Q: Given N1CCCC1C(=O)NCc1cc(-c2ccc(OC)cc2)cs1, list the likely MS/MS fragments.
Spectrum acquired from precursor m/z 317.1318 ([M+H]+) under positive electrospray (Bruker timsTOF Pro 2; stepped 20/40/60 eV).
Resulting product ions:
> 30 %	203.0532
5–30 %	70.0658; 144.0574; 149.0057; 159.0807; 160.0345; 164.0294; 171.0267; 172.0341; 188.0290
≤ 5 %	115.0546; 158.0732; 159.0267; 187.0215; 317.1323
